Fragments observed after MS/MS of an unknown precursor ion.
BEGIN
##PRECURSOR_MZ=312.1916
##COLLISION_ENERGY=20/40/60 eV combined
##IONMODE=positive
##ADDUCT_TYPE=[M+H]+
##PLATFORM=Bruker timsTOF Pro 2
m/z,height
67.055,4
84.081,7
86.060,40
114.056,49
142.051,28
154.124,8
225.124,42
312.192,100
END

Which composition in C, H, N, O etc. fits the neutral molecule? C15H25N3O4. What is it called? N-[(1R,2S)-2-(3-hydroxypyrrolidin-1-yl)cyclopentyl]-2-(3-oxomorpholin-4-yl)acetamide. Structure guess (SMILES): O=C(CN1CCOCC1=O)NC1CCCC1N1CCC(O)C1.
